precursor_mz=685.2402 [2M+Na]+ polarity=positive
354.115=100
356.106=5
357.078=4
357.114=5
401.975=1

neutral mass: 331.1254
formula: C15H22FNO4S
instrument: Bruker timsTOF Pro 2
collision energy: 20 eV
ccs: 241.6
